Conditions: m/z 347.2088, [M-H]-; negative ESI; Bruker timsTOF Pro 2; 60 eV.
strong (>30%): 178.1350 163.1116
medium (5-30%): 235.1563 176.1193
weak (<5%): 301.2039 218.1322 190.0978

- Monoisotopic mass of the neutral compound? 348.2161
- Any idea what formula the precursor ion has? C18H27N4O3-
- Formula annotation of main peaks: 301.2039 C17H25N4O-; 235.1563 C12H19N4O-; 178.1350 C10H16N3-; 176.1193 C10H14N3-
- How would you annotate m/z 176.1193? C10H14N3-
- Proposed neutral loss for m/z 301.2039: CH2O2
- Which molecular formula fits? C18H28N4O3
- RDBE: 7
- Functional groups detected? amide, lactam, alcohol, pyrazole
- Tentative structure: Cn1nc(C2CCCCC2)cc1NC(=O)CN1CCCCC(O)C1=O
